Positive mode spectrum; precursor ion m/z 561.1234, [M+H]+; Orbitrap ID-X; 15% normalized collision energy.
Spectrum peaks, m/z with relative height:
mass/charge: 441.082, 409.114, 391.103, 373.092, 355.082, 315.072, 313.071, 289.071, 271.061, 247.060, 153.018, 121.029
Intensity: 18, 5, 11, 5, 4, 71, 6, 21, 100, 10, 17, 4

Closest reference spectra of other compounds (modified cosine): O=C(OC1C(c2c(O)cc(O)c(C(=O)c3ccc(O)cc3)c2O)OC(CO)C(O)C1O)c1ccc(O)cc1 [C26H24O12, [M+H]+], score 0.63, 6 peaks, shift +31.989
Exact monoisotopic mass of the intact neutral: 560.1166
Predicted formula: C26H24O14
Give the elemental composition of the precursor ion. C26H25O14+
Formula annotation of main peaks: 315.072 C13H15O9+, 289.071 C15H13O6+, 271.061 C15H11O5+
What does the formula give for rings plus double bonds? 15
Best-matching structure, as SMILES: O=C(OC1C(c2c(O)cc(O)c(C(=O)c3ccc(O)cc3)c2O)OC(CO)C(O)C1O)c1cc(O)c(O)c(O)c1
